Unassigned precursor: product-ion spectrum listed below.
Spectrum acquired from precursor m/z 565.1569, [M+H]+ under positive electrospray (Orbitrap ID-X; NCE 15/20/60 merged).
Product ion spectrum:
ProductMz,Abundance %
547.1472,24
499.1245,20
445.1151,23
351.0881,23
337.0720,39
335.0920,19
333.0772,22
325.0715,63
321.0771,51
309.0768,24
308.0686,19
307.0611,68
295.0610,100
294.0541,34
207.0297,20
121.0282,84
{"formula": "C26H28O14", "smiles": "O=c1cc(-c2ccc(O)cc2)oc2c(C3OCC(O)C(O)C3O)c(O)c(C3OC(CO)C(O)C(O)C3O)c(O)c12", "name": "Schaftoside", "reported_from": "Passiflora incarnata, Vitex polygama, Vitex lucens, Viola philippica and others"}
